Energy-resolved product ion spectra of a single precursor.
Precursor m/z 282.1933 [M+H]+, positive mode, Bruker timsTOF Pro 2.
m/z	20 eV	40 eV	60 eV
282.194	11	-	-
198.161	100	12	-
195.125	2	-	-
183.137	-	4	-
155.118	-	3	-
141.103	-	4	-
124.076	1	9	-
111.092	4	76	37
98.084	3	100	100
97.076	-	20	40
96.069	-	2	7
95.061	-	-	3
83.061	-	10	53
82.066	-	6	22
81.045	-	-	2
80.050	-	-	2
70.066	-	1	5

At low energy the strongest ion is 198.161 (C10H20N3O+), but at high energy 98.084 (C5H10N2+) outgrows it.
For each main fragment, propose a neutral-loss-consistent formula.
198.161 C10H20N3O+; 111.092 C6H11N2+; 98.084 C5H10N2+; 97.076 C5H9N2+; 83.061 C4H7N2+; 82.066 C5H8N+
Give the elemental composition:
C13H23N5O2
Top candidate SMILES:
CCCNC(=O)CN1CCN(Cc2nnc(C)o2)CC1
What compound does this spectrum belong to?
2-{4-[(5-methyl-1,3,4-oxadiazol-2-yl)methyl]piperazin-1-yl}-N-propylacetamide
